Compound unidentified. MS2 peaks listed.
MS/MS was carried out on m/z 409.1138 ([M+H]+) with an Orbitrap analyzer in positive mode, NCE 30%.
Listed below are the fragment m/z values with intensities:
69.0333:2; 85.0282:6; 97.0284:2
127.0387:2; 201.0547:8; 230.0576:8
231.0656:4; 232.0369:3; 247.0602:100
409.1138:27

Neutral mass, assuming [M+H]+: 409.1138 - 1.0073 = 408.1065 Da.
5 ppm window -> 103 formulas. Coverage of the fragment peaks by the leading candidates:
C20H24O5S2 0.0 ppm, 100%
C18H18F2N4O3S -0.6 ppm, 100%
C20H16N4O6 -1.1 ppm, 100%
C10H20ClF3N8O2S -1.3 ppm, 100%
C19H20O10 +2.1 ppm, 100%
Result: C19H20O10 (+2.1 ppm, RDBE 10). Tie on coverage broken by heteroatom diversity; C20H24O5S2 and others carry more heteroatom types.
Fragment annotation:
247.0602 C13H11O5+, loss of an anhydrohexose (C6H10O5)
231.0656 C13H11O4+, loss of C6H10O6
230.0576 C13H10O4+, loss of C6H11O6
201.0547 C12H9O3+, loss of C7H12O7
85.0282 C4H5O2+, loss of C15H16O8
Product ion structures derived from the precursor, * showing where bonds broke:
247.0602 *OCc1cc(=O)c2c(OC)c3ccoc3cc2o1
231.0656 *Cc1cc(=O)c2c(OC)c3ccoc3cc2o1
230.0576 *Cc1cc(=O)c2c(OC)c3ccoc3cc2o1
201.0547 *Cc1cc(=O)c2c(*)c3ccoc3cc2o1
npclassifier: Polyketides / Chromanes / Chromones
Which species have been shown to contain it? Ammi visnaga
Answer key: Khelloside (C19H20O10); SMILES COc1c2ccoc2cc2oc(COC3OC(CO)C(O)C(O)C3O)cc(=O)c12
